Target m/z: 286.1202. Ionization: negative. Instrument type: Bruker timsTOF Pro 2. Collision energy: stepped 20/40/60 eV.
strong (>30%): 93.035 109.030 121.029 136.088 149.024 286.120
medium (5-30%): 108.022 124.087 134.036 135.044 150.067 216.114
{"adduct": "[M-H]-", "candidate_formulas": "C15H17N3O3 (+1.7 ppm), C12H18FN3O4 (-2.3 ppm), C10H18ClN7O (+4.7 ppm), C9H22ClN3O5 (+9.3 ppm), C8H22N3O6P (+9.9 ppm); 28 CHNOPSFCl formulas within 10 ppm", "formula": "C15H17N3O3", "smiles": "CC(C)c1cc(NC(=O)C2COc3ccccc3O2)[nH]n1"}
